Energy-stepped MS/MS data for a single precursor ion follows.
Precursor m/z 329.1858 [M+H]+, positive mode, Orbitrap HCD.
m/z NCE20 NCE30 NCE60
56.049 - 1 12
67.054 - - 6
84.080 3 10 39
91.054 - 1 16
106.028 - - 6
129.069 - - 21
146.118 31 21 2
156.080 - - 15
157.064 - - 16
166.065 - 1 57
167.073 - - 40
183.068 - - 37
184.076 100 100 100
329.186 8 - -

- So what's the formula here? C19H24N2O3
- Structure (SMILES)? O=C(c1c[nH]cc1Cc1ccccc1)N1CCC(OCCO)CC1
